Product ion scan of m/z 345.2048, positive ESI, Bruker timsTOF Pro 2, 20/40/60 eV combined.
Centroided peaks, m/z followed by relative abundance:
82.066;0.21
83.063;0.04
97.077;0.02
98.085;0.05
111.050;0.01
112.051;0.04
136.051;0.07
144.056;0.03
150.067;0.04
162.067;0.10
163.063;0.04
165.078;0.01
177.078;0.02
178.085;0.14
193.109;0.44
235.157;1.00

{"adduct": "[M+H]+", "formula": "C17H24N6O2", "smiles": "CC(C)Oc1nccnc1N1CCN(C)C(c2nc(C3CC3)no2)C1", "name": "2-[3-(3-cyclopropyl-1,2,4-oxadiazol-5-yl)-4-methylpiperazin-1-yl]-3-(propan-2-yloxy)pyrazine"}
